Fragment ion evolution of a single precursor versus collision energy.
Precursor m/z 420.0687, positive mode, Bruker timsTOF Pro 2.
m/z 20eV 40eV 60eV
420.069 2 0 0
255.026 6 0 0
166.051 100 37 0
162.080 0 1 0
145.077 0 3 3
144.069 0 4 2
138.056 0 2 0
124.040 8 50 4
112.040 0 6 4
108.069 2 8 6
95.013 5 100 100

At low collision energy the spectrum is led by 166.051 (C8H8NO3+); at high energy, 95.013 (C5H3O2+) takes over.
{"adduct": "[M+H]+", "formula": "C18H17N3O5S2", "smiles": "O=C(CCNC(=O)c1ccoc1)Nc1ccccc1NS(=O)(=O)c1cccs1"}
